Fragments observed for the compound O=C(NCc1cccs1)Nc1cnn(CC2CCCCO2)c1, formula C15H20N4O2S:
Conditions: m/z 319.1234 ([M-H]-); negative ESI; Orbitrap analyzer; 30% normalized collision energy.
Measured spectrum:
82.9954 100
112.0221 53 C5H6NS-
138.0011 46
180.1134 82 C9H14N3O-
